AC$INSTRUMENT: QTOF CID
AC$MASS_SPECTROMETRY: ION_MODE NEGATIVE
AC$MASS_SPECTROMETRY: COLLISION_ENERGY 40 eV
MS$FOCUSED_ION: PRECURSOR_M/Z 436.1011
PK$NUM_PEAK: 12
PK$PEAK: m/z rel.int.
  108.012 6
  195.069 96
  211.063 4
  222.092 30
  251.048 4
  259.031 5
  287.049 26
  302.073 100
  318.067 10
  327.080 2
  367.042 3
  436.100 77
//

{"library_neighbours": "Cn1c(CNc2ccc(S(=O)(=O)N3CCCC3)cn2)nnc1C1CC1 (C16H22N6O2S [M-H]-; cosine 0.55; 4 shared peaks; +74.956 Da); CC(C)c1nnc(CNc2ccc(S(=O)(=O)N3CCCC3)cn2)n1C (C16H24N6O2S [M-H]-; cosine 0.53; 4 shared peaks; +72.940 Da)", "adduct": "[M-H]-", "candidate_formulas": "C16H25Cl2F4N3S (+0.3 ppm), C19H23N3O5S2 (+1.1 ppm), C12H24FN3O11S (-7.3 ppm), C11H24FN5O8S2 (+7.6 ppm); 244 CHNOPSFCl formulas within 10 ppm", "formula": "C19H23N3O5S2", "fragments": "287.049 C14H11N2O3S-; 251.048 C11H11N2O3S-; 108.012 C2H6NO2S-", "smiles": "CN(C)S(=O)(=O)c1cccc(C(=O)Nc2ccc(S(=O)(=O)N3CCCC3)cc2)c1", "name": "3-(dimethylsulfamoyl)-N-[4-(pyrrolidine-1-sulfonyl)phenyl]benzamide"}
